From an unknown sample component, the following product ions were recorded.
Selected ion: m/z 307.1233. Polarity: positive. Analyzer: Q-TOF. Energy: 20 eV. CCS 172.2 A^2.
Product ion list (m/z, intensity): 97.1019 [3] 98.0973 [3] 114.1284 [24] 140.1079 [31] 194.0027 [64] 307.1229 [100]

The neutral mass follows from [M+H]+ as 307.1233 - 1.0073 = 306.1160 Da.
Mass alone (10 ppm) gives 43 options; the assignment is C14H18N4O2S, error +3.2 ppm, RDBE 8.
Interpretation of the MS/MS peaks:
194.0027 C7H4N3O2S+, loss of C7H15N
140.1079 C8H14NO+, loss of C6H5N3OS
114.1284 C7H16N+, loss of C7H3N3O2S
97.1019 C7H13+, loss of C7H6N4O2S
Portions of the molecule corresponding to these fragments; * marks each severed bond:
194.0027 *C(=O)Nc1nnc(-c2ccco2)s1
140.1079 *C(=O)N1CCC(C)C(C)C1
114.1284 *N1CCC(C)C(C)C1
97.1019 *CCC(C)C(C)C*
Output: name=N-[5-(furan-2-yl)-1,3,4-thiadiazol-2-yl]-3,4-dimethylpiperidine-1-carboxamide; formula=C14H18N4O2S; smiles=CC1CCN(C(=O)Nc2nnc(-c3ccco3)s2)CC1C
